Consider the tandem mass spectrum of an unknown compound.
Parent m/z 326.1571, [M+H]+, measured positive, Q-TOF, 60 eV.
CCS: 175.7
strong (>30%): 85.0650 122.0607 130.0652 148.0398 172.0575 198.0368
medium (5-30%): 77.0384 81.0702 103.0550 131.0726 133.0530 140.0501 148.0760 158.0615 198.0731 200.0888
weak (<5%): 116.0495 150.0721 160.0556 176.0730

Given [M+H]+, one obtains M = 326.1571 - 1.0073 = 325.1498 Da.
Mass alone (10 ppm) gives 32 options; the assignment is C17H21F2NO3, error +2.7 ppm, RDBE 7.
What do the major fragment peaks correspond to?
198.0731 C10H10F2NO+, loss of C7H12O2
198.0368 C9H6F2NO2+, loss of C8H16O
172.0575 C8H8F2NO+, loss of C9H14O2
148.0760 C9H10NO+, loss of C8H12F2O2
131.0726 C9H9N+, loss of C8H13F2O3
130.0652 C9H8N+, loss of C8H14F2O3
85.0650 C5H9O+, loss of C12H13F2NO2
Formula C17H21F2NO3 - structure O=C(CC1CCCCO1)N1CCCc2cc(OC(F)F)ccc21.
